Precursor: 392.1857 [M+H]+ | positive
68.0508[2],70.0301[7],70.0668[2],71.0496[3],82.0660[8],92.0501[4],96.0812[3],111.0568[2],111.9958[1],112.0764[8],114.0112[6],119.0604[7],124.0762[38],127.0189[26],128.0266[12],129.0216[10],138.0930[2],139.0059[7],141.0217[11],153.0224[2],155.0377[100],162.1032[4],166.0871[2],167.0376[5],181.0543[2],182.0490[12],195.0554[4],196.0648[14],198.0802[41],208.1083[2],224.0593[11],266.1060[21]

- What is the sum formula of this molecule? C19H26ClN5O2
- Please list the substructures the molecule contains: amide; pyridine; piperazine; aryl chloride
- Tentative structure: C1CN(C(=O)CCCc2nc(C(C)(C)C)no2)CCN1c1ccncc1Cl
- Instrument: Bruker timsTOF Pro 2
- Which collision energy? 60 eV
- CCS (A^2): 188.5
